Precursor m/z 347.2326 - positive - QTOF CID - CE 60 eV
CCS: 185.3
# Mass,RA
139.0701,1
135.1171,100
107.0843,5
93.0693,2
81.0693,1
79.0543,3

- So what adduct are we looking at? [M+H]+
- Possible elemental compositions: C20H30N2O3 (-0.9 ppm), C20H33ClF2 (+4.2 ppm), C20H30F4 (-8.8 ppm); 18 CHNOPSFCl formulas within 10 ppm
- Provide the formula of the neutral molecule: C20H30N2O3
- Major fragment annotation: 135.1171 C10H15+, 107.0843 C8H11+
- Present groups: amide; alcohol; pyrrolidine
- Structure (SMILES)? O=C(C1CCCN1C(=O)C12CC3CC(CC(C3)C1)C2)N1CCC(O)C1
